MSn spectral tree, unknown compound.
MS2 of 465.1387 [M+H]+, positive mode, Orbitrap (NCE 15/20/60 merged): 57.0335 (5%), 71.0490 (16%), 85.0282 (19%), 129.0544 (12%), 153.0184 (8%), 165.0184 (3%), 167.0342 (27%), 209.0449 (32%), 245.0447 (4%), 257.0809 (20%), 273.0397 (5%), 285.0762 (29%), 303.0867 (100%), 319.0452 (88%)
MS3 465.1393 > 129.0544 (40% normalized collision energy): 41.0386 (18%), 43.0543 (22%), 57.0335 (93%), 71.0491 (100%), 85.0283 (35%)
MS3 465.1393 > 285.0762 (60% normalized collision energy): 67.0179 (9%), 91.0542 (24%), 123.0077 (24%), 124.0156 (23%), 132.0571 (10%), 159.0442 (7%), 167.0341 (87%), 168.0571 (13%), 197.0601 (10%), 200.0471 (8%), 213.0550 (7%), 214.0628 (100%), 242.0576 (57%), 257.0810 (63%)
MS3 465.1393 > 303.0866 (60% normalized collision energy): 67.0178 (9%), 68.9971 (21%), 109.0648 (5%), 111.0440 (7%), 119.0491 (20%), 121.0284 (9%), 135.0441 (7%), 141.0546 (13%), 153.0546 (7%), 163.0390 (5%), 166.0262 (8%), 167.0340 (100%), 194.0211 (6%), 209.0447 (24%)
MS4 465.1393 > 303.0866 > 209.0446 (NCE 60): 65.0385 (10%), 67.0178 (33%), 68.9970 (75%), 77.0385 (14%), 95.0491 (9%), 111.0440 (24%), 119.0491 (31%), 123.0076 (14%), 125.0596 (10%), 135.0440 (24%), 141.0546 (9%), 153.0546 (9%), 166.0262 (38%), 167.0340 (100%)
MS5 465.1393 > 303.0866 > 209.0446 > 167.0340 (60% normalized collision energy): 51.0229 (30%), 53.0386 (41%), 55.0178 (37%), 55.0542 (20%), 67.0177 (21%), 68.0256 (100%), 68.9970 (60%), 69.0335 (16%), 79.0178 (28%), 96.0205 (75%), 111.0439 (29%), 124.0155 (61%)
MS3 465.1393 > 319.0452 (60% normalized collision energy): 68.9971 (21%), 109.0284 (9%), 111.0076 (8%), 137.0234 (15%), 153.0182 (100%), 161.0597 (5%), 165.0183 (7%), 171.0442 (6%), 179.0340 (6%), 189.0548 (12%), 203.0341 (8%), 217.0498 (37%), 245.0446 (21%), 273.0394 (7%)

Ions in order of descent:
C22H25O11+ -(C16H16O8)-> C6H9O3+
C22H25O11+ -(C6H12O6)-> C16H13O5+
C22H25O11+ -(C6H10O5)-> C16H15O6+ -(C6H6O)-> C10H9O5+ -(C2H2O)-> C8H7O4+
Question: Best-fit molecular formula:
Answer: C22H24O11
Question: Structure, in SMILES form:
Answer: COc1cc(O)c2c(=O)cc(C3(O)C=CC(OC4OC(CO)C(O)C(O)C4O)C=C3)oc2c1
